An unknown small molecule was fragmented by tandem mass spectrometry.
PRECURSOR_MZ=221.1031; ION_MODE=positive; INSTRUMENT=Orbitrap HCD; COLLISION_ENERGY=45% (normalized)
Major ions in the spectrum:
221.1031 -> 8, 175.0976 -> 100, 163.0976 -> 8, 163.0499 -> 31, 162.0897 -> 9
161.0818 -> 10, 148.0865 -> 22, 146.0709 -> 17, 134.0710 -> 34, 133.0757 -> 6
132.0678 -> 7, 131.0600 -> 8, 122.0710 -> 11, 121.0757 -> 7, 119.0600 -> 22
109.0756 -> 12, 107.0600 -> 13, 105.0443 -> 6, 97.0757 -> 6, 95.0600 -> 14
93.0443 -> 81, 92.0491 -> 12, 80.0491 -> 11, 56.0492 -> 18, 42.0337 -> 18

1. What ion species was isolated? [M+H]+
2. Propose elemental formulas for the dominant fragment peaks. 175.0976 C9H11N4+; 163.0976 C8H11N4+; 162.0897 C8H10N4+; 161.0818 C8H9N4+; 146.0709 C8H8N3+; 95.0600 C5H7N2+; 93.0443 C5H5N2+; 80.0491 C5H6N+
3. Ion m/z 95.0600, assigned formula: C5H7N2+
4. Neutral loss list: CH2O2 (formic acid (or H2O + CO)) to 175.0976; C2H4O2 (acetic acid) to 161.0818
5. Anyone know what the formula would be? C10H12N4O2
6. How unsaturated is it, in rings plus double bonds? 7
7. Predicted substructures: carboxylic acid, pyrazole
8. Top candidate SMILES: Cc1nn(C)cc1-c1ccn(CC(=O)O)n1
